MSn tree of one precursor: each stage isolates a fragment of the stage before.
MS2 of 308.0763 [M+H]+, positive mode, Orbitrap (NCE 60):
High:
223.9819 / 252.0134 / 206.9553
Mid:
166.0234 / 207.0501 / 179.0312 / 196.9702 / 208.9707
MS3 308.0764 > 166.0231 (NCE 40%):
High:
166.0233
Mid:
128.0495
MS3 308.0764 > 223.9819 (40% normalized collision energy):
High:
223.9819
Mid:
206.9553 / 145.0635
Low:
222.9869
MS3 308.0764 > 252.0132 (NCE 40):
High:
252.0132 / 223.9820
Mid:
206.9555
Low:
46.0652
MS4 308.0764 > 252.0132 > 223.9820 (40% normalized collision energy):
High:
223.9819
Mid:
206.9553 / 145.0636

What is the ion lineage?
C14H19BrN3+ -(C6H12)-> C8H7BrN3+
C14H19BrN3+ -(C4H8)-> C10H11BrN3+ -(C2H4)-> C8H7BrN3+
Based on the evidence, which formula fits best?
C14H18BrN3
Library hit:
6-bromo-N-butyl-N-ethylquinazolin-4-amine
Best-matching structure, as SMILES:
CCCCN(CC)c1ncnc2ccc(Br)cc12
